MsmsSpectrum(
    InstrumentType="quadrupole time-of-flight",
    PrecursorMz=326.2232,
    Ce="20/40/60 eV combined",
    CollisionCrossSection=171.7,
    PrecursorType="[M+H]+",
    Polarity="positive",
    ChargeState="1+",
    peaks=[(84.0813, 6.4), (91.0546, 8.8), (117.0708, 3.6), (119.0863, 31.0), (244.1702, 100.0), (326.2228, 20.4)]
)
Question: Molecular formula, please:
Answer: C20H27N3O
Question: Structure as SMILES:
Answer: CCc1ccc(CCC(=O)N2CCCC2Cn2ccnc2C)cc1
Question: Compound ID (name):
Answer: 3-(4-ethylphenyl)-1-{2-[(2-methyl-1H-imidazol-1-yl)methyl]pyrrolidin-1-yl}propan-1-one
